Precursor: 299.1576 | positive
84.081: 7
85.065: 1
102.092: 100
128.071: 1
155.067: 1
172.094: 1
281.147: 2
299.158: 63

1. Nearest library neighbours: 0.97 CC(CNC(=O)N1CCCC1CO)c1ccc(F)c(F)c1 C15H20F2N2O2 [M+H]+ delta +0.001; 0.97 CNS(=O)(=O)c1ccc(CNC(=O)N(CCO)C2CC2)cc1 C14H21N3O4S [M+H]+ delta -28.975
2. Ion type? [M+H]+
3. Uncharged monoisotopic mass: 298.1493
4. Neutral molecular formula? C15H20F2N2O2
5. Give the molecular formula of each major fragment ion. 102.092 C5H12NO+, 84.081 C5H10N+
6. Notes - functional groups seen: alcohol; urea; benzene ring; pyrrolidine; aryl fluoride
7. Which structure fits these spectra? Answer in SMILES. CC(CNC(=O)N1CCCC1CO)c1ccc(F)cc1F
8. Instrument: Bruker timsTOF Pro 2
9. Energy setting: 20 eV
10. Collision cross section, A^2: 165.0
